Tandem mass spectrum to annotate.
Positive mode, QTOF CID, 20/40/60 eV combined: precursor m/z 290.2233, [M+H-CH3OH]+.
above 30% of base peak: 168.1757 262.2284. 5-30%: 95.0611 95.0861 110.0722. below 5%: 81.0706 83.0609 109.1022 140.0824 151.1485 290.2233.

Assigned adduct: [M+H-CH3OH]+. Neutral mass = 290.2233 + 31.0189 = 321.2422 Da.
10 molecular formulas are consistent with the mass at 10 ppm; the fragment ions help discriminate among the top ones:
C15H32FN3O3 -1.7 ppm, 99%
C18H31N3O2 +1.9 ppm, 100%
C16H36NO3P -3.2 ppm, 98%
C17H36ClNO2 -3.8 ppm, 78%
C15H35N3O2S -8.6 ppm, 86%
Formula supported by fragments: C18H31N3O2, +1.9 ppm, RDBE 5.
Assigned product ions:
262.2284 C16H28N3+, loss of carbon monoxide (CO)
168.1757 C11H22N+, loss of C6H6N2O
110.0722 C5H8N3+, loss of C12H20O
95.0861 C7H11+, loss of C10H17N3O
95.0611 C5H7N2+, loss of C12H21NO
83.0609 C4H7N2+, loss of C13H21NO
81.0706 C6H9+, loss of C11H19N3O
Substructures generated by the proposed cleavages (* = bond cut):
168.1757 *NC1CCC(C(C)(C)CC)CC1
95.0611 *C(*)c1cnn(C)c1
83.0609 *c1cnn(C)c1
81.0706 *C1CCC(*)CC1
Confirmed: CCC(C)(C)C1CCC(NC(=O)C(OC)c2cnn(C)c2)CC1 (C18H31N3O2).
